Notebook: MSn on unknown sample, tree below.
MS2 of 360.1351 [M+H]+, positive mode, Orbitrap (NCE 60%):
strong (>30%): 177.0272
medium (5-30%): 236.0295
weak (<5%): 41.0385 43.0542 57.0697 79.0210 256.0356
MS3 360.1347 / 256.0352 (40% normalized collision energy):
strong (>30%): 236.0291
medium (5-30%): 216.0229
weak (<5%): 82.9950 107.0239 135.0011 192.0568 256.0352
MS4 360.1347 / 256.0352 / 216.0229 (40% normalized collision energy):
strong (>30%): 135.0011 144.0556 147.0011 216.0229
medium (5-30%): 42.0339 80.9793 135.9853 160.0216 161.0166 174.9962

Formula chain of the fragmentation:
C16H21F3N3OS+, minus C6H13F gives C10H8F2N3OS+, minus F2H2 gives C10H6N3OS+
formula	C16H20F3N3OS
smiles	CC(C)CC(C)c1sccc1NC(=O)c1cn(C)nc1C(F)(F)F
name	Penthiopyrad
